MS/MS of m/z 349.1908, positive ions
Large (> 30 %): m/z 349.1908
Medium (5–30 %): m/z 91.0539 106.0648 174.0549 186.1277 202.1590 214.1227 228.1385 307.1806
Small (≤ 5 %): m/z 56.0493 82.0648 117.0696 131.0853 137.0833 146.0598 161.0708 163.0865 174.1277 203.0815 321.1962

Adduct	[M+H]+
Candidate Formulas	C22H24N2O2 (-0.7 ppm), C13H26FN6O2P (-1.0 ppm), C15H29F4O2P (-1.7 ppm), C15H24N8S (-2.7 ppm), C11H27ClF2N6O2 (-4.8 ppm); 20 CHNOPSFCl formulas within 5 ppm
Formula	C22H24N2O2
Smiles	O=C1CC(N2CCC(Cc3ccccc3)CC2)C(=O)N1c1ccccc1
Instrument	Orbitrap ID-X
Collision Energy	stepped or merged NCE 20/45/60
